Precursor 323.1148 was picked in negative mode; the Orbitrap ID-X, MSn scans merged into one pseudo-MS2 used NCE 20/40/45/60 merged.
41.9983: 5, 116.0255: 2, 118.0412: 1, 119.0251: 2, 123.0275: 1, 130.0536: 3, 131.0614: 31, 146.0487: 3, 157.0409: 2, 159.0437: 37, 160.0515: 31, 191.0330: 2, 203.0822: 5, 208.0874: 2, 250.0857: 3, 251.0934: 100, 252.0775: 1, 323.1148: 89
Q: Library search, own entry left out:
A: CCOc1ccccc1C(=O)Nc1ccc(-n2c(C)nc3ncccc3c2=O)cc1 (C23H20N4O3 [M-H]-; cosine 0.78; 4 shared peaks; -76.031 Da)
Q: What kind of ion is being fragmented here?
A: [M-H]-
Q: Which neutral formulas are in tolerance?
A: C17H16N4O3 (-0.5 ppm), C9H18ClFN8O2 (-1.4 ppm), C12H25ClN4S2 (+3.6 ppm), C14H22F2O4S (+4.3 ppm), C17H19ClF2N2 (+4.9 ppm); 26 CHNOPSFCl formulas within 5 ppm
Q: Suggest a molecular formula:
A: C17H16N4O3
Q: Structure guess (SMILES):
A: COCC(=O)Nc1ccc(-n2c(C)nc3ncccc3c2=O)cc1
